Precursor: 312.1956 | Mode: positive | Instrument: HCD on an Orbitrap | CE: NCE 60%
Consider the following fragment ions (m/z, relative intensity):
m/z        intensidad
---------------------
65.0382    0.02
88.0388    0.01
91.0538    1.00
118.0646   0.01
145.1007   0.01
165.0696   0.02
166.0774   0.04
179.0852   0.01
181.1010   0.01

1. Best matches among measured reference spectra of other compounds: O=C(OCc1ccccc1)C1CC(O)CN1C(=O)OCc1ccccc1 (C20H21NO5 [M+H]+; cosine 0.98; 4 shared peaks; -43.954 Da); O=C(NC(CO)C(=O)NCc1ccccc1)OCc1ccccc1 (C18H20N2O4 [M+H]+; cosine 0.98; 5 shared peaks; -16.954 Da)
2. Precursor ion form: [M+H]+
3. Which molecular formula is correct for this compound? C20H25NO2
4. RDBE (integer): 9
5. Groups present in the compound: carboxylic acid, tertiary amine, benzene ring
6. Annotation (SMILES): CC(C)CC(C(=O)O)N(Cc1ccccc1)Cc1ccccc1
7. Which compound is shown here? N,N-dibenzylleucine
